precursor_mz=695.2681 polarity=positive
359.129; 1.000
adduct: [2M+Na]+
formula: C19H17FN4O
rdbe: 13
instrument: Bruker timsTOF Pro 2
collision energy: stepped 20/40/60 eV
ccs: 260.6
